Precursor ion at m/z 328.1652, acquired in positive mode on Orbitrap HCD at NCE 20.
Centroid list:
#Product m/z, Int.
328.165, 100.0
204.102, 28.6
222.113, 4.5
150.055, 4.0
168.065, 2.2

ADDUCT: [M+H]+
FORMULA: C18H21N3O3
SMILES: N(C(=O)c1c(C)cc(C)n(CC2CC2)c1=O)c1ccc(OC)nc1
NAME: 1-(cyclopropylmethyl)-N-(6-methoxypyridin-3-yl)-4,6-dimethyl-2-oxo-1,2-dihydropyridine-3-carboxamide
